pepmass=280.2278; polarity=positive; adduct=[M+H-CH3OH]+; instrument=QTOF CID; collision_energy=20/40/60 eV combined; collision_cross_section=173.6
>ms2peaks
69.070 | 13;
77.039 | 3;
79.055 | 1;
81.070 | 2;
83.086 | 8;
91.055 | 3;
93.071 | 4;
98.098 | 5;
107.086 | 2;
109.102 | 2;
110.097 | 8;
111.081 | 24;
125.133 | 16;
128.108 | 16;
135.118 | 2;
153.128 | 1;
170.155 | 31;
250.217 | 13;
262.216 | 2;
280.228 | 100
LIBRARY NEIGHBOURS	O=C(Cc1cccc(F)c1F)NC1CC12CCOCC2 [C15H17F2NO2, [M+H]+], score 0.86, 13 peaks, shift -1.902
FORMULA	C18H33NO3
FRAGMENTS	170.155 C10H20NO+; 128.108 C7H14NO+; 111.081 C7H11O+
SMILES	COC1(C(C)NC(=O)C2CC(C)CC(C)(C)C2)CCOCC1
